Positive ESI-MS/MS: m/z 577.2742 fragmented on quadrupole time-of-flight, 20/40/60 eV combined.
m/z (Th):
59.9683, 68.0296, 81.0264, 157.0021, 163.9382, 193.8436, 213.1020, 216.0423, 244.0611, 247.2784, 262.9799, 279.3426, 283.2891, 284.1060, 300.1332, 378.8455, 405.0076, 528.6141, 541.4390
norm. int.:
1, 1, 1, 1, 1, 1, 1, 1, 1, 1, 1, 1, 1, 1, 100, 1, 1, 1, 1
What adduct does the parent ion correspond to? [2M+Na]+. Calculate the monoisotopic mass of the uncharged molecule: 277.1426. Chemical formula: C14H19N3O3. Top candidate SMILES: CC(=O)Nc1cccnc1NC(=O)C1CCCOCC1. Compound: N-(3-acetamidopyridin-2-yl)oxepane-4-carboxamide.
